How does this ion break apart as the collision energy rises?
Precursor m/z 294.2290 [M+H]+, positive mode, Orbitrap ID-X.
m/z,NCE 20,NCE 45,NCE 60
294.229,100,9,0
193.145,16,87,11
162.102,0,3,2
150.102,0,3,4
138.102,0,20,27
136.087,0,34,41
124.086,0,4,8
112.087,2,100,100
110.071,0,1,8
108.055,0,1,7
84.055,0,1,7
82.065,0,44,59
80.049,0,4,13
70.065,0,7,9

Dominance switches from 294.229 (C15H28N5O+) to 112.087 (C5H10N3+) across the collision energy range.
What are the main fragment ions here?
193.145 C10H17N4+, 138.102 C7H12N3+, 136.087 C7H10N3+, 112.087 C5H10N3+, 82.065 C5H8N+, 80.049 C5H6N+
Molecular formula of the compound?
C15H27N5O
Connectivity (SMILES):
CCn1ccnc1N1CCN(CC(=O)N(CC)CC)CC1
